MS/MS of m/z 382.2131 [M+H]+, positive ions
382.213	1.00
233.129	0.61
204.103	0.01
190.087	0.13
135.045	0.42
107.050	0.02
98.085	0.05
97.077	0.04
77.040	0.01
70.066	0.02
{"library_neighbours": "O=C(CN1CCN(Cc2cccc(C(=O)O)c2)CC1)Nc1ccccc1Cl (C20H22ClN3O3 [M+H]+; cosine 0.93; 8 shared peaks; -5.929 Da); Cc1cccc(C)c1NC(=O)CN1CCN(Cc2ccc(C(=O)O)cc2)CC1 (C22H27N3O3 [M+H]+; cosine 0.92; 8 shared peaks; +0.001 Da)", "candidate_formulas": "C22H27N3O3 (+1.5 ppm), C14H28F5N3O3 (+1.9 ppm), C19H34ClF2NS (-2.7 ppm), C18H31F3NO2P (+3.6 ppm), C12H31N9OS2 (-9.1 ppm); 51 CHNOPSFCl formulas within 10 ppm", "formula": "C22H27N3O3", "fragments": "233.129 C13H17N2O2+; 190.087 C11H12NO2+; 135.045 C8H7O2+; 98.085 C5H10N2+; 97.077 C5H9N2+", "groups": "carboxylic acid, amide, tertiary amine, benzene ring, piperazine", "smiles": "Cc1cccc(C)c1NC(=O)CN1CCN(Cc2cccc(C(=O)O)c2)CC1", "instrument": "Bruker timsTOF Pro 2", "collision_energy": "20/40/60 eV combined", "ccs": "189.9"}
